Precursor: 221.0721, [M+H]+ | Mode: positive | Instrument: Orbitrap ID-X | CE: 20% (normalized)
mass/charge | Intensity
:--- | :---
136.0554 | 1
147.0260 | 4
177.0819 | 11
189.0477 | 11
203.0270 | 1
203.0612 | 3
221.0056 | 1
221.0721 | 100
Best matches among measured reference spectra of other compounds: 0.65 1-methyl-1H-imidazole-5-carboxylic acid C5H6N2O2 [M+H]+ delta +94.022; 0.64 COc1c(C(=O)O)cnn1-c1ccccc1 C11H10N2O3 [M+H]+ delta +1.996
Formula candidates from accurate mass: C11H9FN2O2 (+0.1 ppm), C6H10ClFN6 (+4.0 ppm), C6H12F4N2S (-4.1 ppm); 6 CHNOPSFCl formulas within 5 ppm
Best-fit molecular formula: C11H9FN2O2
Write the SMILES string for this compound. OC(=O)c1cn(-c2cccc(F)c2)nc1C
Substance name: 1-(3-fluorophenyl)-3-methyl-1H-pyrazole-4-carboxylic acid
